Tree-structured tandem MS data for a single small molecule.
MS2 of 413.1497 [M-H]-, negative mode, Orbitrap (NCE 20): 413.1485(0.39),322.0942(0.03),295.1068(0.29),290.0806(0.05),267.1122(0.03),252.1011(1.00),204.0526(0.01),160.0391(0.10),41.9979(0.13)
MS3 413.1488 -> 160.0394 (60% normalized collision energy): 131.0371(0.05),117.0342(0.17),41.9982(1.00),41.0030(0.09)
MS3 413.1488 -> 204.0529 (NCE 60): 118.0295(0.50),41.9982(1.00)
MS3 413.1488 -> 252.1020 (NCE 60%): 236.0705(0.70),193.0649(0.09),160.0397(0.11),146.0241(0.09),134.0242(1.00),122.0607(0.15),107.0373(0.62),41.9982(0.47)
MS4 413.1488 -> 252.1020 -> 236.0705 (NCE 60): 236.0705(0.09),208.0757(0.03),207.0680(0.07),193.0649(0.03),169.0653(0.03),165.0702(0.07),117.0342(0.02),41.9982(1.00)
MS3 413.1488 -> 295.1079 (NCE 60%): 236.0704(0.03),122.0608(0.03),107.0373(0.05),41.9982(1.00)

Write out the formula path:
C25H21N2O4- -(C16H15NO2)-> C9H6NO2-
C25H21N2O4- -(C15H13O)-> C10H8N2O3-
C25H21N2O4- -(C9H7NO2)-> C16H14NO2- -(CH4)-> C15H10NO2-
C25H21N2O4- -(C8H6O)-> C17H15N2O3-
FORMULA: C25H22N2O4
NAME: EiM08-08779
SMILES: COc1cccc(NC(=O)C(Cc2ccccc2)NC(=O)c2cc3ccccc3o2)c1
